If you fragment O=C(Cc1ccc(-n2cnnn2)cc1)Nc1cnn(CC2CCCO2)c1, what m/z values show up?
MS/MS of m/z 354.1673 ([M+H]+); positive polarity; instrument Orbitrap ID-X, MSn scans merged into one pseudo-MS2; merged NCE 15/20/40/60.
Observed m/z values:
# Mass	RelativeIntensity	ion
43.018	32.1	C2H3O+
51.023	2.7	C4H3+
55.054	6.9	C4H7+
57.045	4.8
57.070	12.7	C4H9+
67.054	25.6	C5H7+
77.039	4.5	C6H5+
84.056	14.2	C3H6N3+
85.065	55.5	C5H9O+
95.049	4.0
104.049	4.0	C7H6N+
131.060	40.2	C8H7N2+
242.104	39.1
254.104	3.9
326.161	100.0
354.167	7.2	C17H20N7O2+
